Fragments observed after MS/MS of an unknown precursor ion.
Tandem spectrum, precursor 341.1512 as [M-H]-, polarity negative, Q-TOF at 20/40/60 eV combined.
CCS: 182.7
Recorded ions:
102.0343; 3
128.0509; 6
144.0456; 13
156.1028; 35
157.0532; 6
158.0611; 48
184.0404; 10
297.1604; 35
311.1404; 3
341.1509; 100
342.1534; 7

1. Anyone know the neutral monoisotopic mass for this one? 342.1580
2. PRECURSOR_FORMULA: C19H21N2O4-
3. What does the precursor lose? CO2 (carbon dioxide) to 297.1604
4. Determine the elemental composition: C19H22N2O4
5. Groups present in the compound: carboxylic acid; amide; benzene ring; pyridine; pyrrolidine
6. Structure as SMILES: CC(C)C1(C(=O)O)CCN(C(=O)Cn2ccc(=O)c3ccccc32)C1
